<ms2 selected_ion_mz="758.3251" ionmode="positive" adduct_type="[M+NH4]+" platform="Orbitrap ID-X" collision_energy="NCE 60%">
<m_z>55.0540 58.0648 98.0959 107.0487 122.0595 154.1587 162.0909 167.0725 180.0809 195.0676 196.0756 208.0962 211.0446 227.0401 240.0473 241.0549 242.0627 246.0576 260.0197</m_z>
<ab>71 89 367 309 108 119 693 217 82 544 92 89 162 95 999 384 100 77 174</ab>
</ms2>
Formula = C37H48N4O8S2
Class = Carboxylic acids and derivatives / Amino acids, peptides, and analogues
Smiles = CCCCC1(CCCC)CN(c2ccccc2)c2cc(SC)c(OCC(=O)NC(C(=O)NC(CC)C(=O)O)c3ccc(O)cc3)cc2S(=O)(=O)N1
Name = Odevixibat
